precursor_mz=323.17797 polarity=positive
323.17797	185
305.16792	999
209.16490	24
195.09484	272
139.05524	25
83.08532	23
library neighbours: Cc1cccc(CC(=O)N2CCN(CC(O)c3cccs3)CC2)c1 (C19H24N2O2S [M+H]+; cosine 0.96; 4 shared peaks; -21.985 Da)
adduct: [M+H]+
candidate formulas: C17H26N2O2S (-2.5 ppm), C25H22 (-4.5 ppm), C10H26N8S2 (-4.6 ppm), C14H28Cl2N4 (+4.9 ppm); 14 CHNOPSFCl formulas within 5 ppm
formula: C17H26N2O2S
fragments: 305.16792 C17H25N2OS+, 195.09484 C10H15N2S+
neutral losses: H2O (water) to 305.16792
smiles: O=C(CC1CCCC1)N1CCN(CC(O)c2cccs2)CC1
instrument: Orbitrap ID-X
collision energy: NCE 20%
